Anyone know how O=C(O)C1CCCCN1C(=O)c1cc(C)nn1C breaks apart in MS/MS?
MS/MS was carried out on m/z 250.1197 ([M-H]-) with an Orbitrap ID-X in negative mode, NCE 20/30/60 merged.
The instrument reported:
- tall [> 30 %]: 250.1190 [C12H16N3O3-],110.0606 [C6H8NO-],54.0344 [C3H4N-],95.0610 [C5H7N2-],206.1291 [C11H16N3O-]
- medium [5–30 %]: 108.0450 [C6H6NO-]
- short [≤ 5 %]: 81.0453 [C4H5N2-],139.0507,52.0188 [C3H2N-]
